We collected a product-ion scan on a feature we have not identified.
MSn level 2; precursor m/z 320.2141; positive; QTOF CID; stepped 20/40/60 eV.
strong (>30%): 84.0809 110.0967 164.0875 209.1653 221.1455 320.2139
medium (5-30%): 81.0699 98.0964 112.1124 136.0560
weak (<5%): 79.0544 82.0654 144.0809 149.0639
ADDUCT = [M+H]+
PRECURSOR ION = C18H27FN3O+
FRAGMENTS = 221.1455 C13H18FN2+; 209.1653 C12H21N2O+; 164.0875 C10H11FN+; 136.0560 C8H7FN+; 112.1124 C7H14N+; 110.0967 C7H12N+; 98.0964 C6H12N+; 84.0809 C5H10N+
FORMULA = C18H26FN3O
SMILES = CC(C(=O)N1CCCC1)N1CCC(Nc2ccccc2F)CC1
NAME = 2-{4-[(2-fluorophenyl)amino]piperidin-1-yl}-1-(pyrrolidin-1-yl)propan-1-one
